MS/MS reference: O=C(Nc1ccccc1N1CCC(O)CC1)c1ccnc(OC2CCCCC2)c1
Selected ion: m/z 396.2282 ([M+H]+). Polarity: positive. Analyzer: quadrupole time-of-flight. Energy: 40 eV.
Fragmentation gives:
TALL | 122.024 [C6H4NO2+] / 173.108 [C11H13N2+] / 278.130 [C17H16N3O+] / 296.141 [C17H18N3O2+] / 314.151 [C17H20N3O3+] / 396.230 [C23H30N3O3+]
MEDIUM | 94.029 [C5H4NO+] / 132.069 [C8H8N2+] / 133.076 [C8H9N2+] / 147.092 [C9H11N2+] / 169.077 [C11H9N2+] / 175.087 [C10H11N2O+] / 189.102 [C11H13N2O+] / 191.119 [C11H15N2O+] / 192.126 [C11H16N2O+] / 204.103 [C12H14NO2+] / 224.083 [C13H10N3O+] / 242.093 [C13H12N3O2+] / 360.208 [C23H26N3O+] / 378.219 [C23H28N3O2+]
CCS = 209.4
